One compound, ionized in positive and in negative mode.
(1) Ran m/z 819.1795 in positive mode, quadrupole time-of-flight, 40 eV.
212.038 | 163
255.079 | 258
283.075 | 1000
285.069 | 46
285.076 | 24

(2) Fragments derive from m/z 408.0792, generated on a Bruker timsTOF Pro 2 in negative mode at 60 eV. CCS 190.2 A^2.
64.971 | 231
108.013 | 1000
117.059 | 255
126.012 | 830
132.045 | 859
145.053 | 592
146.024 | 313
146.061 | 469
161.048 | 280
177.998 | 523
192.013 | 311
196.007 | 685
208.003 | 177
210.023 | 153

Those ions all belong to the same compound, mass 409.0861 from 819.1795 as [2M+H]+, 409.0865 from 408.0792 as [M-H]-.
What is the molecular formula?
C18H20ClN3O4S
Key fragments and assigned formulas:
from the [M-H]- precursor, 196.007 C8H6NO3S-, 177.998 C8H4NO2S-, 132.045 C8H6NO-, 126.012 C6H5ClN-, 108.013 C2H6NO2S-
SMILES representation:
CN(CC(=O)Nc1ccc(Cl)cc1)C(=O)c1cccc(S(=O)(=O)N(C)C)c1
What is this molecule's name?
N-(4-chlorophenyl)-2-{1-[3-(dimethylsulfamoyl)phenyl]-N-methylformamido}acetamide
